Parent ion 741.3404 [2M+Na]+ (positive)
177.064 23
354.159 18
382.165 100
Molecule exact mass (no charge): 359.1758
Proposed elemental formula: C18H22FN5O2
Elemental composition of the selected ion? C36H44F2N10NaO4+
Annotate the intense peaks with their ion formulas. 382.165 C18H22FN5NaO2+
Present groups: amide; benzene ring; pyrrolidine; aryl fluoride
Proper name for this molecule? 2-(4-{2-[(4-fluorophenyl)methyl]pyrrolidine-1-carbonyl}-1H-1,2,3-triazol-1-yl)-N,N-dimethylacetamide
Assigned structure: CN(C)C(=O)Cn1cc(C(=O)N2CCCC2Cc2ccc(F)cc2)nn1
Instrument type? Bruker timsTOF Pro 2
Which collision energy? 40 eV
Collision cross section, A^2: 270.4
